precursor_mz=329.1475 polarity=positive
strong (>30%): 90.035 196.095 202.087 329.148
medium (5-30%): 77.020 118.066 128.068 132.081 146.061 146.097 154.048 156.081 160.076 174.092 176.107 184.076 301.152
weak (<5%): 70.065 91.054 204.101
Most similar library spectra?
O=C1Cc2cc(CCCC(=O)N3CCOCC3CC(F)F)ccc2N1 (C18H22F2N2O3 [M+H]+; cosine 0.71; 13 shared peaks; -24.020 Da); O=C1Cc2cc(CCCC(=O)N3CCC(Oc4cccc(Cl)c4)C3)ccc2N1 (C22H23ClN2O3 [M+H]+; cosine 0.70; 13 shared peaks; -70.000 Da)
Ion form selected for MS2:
[M+H]+
Give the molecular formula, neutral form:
C16H19F3N2O2
Major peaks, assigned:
202.087 C12H12NO2+, 196.095 C8H13F3NO+, 154.048 C5H7F3NO+, 132.081 C9H10N+, 128.068 C4H9F3N+
Determine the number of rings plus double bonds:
7
SMILES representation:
CN(CCC(F)(F)F)C(=O)CCCc1ccc2c(c1)CC(=O)N2
Which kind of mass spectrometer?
Bruker timsTOF Pro 2
CE:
20/40/60 eV combined
CCS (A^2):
171.7
